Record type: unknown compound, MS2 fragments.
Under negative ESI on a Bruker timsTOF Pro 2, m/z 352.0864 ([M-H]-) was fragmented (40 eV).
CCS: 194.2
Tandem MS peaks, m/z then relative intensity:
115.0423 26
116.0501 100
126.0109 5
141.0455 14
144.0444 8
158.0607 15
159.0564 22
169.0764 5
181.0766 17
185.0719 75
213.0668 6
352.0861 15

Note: [M-H]- assumed; M = 352.0864 + 1.0073 = 353.0937 Da.
Elemental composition C19H16ClN3O2 (+1.6 ppm, RDBE 13), picked from 98 formulas within 10 ppm.
The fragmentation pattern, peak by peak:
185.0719 C11H9N2O-, loss of C8H6ClNO
181.0766 C12H9N2-, loss of C7H6ClNO2
159.0564 C9H7N2O-, loss of C10H8ClNO
116.0501 C8H6N-, loss of C11H9ClN2O2
115.0423 C8H5N-, loss of C11H10ClN2O2
Product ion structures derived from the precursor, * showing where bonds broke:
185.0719 *CC(*)NC(=O)c1ccc2cc[nH]c2c1
159.0564 *NC(=O)c1ccc2cc[nH]c2c1
116.0501 *c1ccc2cc[nH]c2c1
115.0423 *c1ccc2cc[nH]c2c1
Match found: C19H16ClN3O2 / O=C(NC1CCN(c2cccc(Cl)c2)C1=O)c1ccc2cc[nH]c2c1
